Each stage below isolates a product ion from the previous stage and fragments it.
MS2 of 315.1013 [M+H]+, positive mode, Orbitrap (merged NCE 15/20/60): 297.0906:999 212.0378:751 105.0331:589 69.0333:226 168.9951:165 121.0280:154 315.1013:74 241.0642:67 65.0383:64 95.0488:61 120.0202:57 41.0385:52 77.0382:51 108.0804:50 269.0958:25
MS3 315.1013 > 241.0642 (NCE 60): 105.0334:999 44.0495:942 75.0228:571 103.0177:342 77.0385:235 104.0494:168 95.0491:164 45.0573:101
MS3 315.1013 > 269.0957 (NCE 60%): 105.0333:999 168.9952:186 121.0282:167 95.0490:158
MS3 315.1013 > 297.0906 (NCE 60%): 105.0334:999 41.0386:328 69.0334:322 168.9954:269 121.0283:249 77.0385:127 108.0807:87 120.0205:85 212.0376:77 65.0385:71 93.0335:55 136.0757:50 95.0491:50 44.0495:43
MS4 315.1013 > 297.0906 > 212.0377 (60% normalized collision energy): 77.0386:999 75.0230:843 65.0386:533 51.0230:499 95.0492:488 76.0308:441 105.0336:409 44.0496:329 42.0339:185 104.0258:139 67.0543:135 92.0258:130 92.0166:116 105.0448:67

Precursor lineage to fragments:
C13H19N2O5S+ -(C3H6O2)-> C10H13N2O3S+
C13H19N2O5S+ -(CH2O2)-> C12H17N2O3S+
C13H19N2O5S+ -(H2O)-> C13H17N2O4S+ -(C4H7NO)-> C9H10NO3S+
FORMULA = C13H18N2O5S
SMILES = CC(CNC(=O)c1cccc(S(=O)(=O)N(C)C)c1)C(=O)O
